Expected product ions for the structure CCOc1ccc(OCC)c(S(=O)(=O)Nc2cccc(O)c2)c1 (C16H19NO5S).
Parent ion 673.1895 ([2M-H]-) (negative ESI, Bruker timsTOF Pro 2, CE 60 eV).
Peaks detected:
Mass I(rel) annotation
199.004 80
214.052 306
215.050 69
278.012 108 C12H8NO5S-
336.090 999 C16H18NO5S-
CCS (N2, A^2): 239.0
